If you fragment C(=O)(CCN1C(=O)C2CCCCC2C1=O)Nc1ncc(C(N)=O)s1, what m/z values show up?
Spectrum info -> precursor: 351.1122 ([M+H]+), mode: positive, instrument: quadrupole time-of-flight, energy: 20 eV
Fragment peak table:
{"m_z": [144.0233, 166.0871, 208.0975, 351.1125], "relInt": [9, 6, 100, 49], "assignment": ["C4H6N3OS+", "C9H12NO2+", "C11H14NO3+", "C15H19N4O4S+"]}
CCS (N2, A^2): 183.0
